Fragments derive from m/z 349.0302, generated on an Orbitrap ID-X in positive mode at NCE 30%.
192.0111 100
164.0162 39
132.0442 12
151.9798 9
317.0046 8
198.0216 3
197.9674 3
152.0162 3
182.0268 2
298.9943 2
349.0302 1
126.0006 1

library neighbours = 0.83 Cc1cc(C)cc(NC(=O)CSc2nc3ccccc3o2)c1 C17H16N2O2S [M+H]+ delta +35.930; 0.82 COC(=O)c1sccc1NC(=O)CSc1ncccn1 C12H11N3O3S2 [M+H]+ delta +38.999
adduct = [M+H]+
neutral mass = 348.0238
formula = C15H12N2O4S2
precursor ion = C15H13N2O4S2+
fragments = 317.0046 C14H9N2O3S2+, 198.0216 C8H8NO3S+, 192.0111 C9H6NO2S+, 164.0162 C8H6NOS+, 151.9798 C6H2NO2S+
smiles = COC(=O)c1sccc1NC(=O)CSc1nc2ccccc2o1
